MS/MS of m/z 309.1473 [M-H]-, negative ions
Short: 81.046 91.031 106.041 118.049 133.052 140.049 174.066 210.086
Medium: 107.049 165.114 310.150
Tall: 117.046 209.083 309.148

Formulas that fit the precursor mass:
C16H18N6O (+1.2 ppm), C16H26N2S2 (+2.7 ppm), C11H18F4N6 (+5.4 ppm); 31 CHNOPSFCl formulas within 10 ppm
Which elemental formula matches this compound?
C16H18N6O
Formula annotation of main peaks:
209.083 C12H9N4-, 165.114 C8H13N4-, 117.046 C7H5N2-
Tentative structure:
CN1CCN(C(=O)c2n[nH]c3ccccc23)CC1c1ncc[nH]1
Which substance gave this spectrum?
3-[3-(1H-imidazol-2-yl)-4-methylpiperazine-1-carbonyl]-1H-indazole
Instrument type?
Bruker timsTOF Pro 2
Collision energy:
20/40/60 eV combined
Collision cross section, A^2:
172.0
